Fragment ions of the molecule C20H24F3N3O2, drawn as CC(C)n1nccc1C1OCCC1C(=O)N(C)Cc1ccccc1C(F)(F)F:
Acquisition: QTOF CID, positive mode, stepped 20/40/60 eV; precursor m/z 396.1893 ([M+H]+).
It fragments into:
|| mz || INTENSITY ||
|| 92.050 || 4 ||
|| 109.045 || 7 ||
|| 119.061 || 13 ||
|| 121.076 || 4 ||
|| 147.056 || 8 ||
|| 150.072 || 4 ||
|| 159.042 || 91 ||
|| 165.066 || 28 ||
|| 170.078 || 2 ||
|| 190.085 || 24 ||
|| 216.064 || 2 ||
|| 268.107 || 8 ||
|| 354.144 || 14 ||
|| 396.190 || 100 ||
